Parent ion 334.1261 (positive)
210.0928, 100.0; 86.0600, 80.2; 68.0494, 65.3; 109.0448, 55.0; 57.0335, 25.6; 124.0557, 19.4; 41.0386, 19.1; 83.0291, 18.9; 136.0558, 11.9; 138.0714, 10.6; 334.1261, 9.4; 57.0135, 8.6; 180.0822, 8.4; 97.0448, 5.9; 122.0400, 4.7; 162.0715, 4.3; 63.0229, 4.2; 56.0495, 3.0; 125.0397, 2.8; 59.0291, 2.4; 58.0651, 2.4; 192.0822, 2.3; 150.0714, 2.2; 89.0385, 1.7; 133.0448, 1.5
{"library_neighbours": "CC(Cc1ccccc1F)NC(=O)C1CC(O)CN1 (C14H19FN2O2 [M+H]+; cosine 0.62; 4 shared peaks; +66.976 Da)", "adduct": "[M+H]+", "neutral_mass": "333.1176", "candidate_formulas": "C15H18F3NO4 (+0.1 ppm), C12H23Cl2F2N3O (+0.6 ppm), C10H24FN3O4S2 (-1.2 ppm), C18H17F2NO3 (+3.5 ppm), C14H16FN7S (+4.9 ppm); 33 CHNOPSFCl formulas within 5 ppm", "formula": "C18H17F2NO3", "diagnostic_ions": "109.0448 = fluorobenzyl", "smiles": "OCC12COC(c3ccc(F)cc3)N1C(c1ccc(F)cc1)OC2", "instrument": "Orbitrap ID-X, MSn scans merged into one pseudo-MS2", "collision_energy": "NCE 15/20/40/60 merged"}
